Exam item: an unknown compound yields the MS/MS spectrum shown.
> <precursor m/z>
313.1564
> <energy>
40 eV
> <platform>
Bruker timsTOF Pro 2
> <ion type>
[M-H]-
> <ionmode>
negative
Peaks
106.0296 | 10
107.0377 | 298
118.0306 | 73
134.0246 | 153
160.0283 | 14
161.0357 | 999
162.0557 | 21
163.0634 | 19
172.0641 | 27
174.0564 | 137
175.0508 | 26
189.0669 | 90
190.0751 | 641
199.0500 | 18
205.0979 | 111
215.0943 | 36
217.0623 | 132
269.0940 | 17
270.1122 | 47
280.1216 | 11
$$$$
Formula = C18H22N2O3
Smiles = COc1ccc(NC(=O)CC2C=CCC2)c(C(=O)NC2CC2)c1
